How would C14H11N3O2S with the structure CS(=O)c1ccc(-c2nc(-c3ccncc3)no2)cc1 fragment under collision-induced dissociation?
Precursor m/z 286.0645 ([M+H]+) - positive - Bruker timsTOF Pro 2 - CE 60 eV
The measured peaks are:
tall (30-100%) at m/z 121.040.
medium (5-30%) at m/z 105.045, 223.074, 79.042.
